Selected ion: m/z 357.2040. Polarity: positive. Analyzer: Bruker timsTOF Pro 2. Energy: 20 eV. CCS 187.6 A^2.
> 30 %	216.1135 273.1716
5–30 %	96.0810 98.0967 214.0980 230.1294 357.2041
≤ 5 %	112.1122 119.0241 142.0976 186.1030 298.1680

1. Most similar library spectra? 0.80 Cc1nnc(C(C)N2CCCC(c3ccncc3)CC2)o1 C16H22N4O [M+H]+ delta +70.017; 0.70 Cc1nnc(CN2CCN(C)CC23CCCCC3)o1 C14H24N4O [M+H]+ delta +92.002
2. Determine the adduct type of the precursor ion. [M+H]+
3. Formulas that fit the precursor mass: C18H24N6O2 (+1.8 ppm), C23H26F2O (+4.4 ppm), C13H24F4N6O (+5.5 ppm), C11H29N6O5P (+8.5 ppm), C19H29FO5 (-8.9 ppm); 49 CHNOPSFCl formulas within 10 ppm
4. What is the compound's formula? C18H24N6O2
5. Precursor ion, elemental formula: C18H25N6O2+
6. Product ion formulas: 273.1716 C15H21N4O+; 230.1294 C13H16N3O+; 216.1135 C12H14N3O+; 214.0980 C12H12N3O+; 112.1122 C7H14N+; 98.0967 C6H12N+; 96.0810 C6H10N+
7. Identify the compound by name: 4-(4-{ethyl[(5-methyl-1,2,4-oxadiazol-3-yl)methyl]amino}azepane-1-carbonyl)-1H-pyrrole-2-carbonitrile
8. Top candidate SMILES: CCN(Cc1noc(C)n1)C1CCCN(C(=O)c2c[nH]c(C#N)c2)CC1
